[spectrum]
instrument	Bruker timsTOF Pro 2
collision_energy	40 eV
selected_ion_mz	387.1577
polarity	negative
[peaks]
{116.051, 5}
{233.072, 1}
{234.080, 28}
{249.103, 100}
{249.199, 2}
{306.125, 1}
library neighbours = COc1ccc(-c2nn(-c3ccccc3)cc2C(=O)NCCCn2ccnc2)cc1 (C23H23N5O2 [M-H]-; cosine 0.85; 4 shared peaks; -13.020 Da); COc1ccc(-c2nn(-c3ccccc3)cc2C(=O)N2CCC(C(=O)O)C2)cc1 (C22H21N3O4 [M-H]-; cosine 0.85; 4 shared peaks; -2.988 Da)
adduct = [M-H]-
neutral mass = 388.1648
formula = C21H20N6O2
precursor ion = C21H19N6O2-
fragments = 249.103 C16H13N2O-
groups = amide, methoxy, benzene ring, pyrazole
smiles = COc1ccc(-c2nn(-c3ccccc3)cc2C(=O)N(C)Cc2nnc[nH]2)cc1
name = 3-(4-methoxyphenyl)-N-methyl-1-phenyl-N-[(4H-1,2,4-triazol-3-yl)methyl]-1H-pyrazole-4-carboxamide
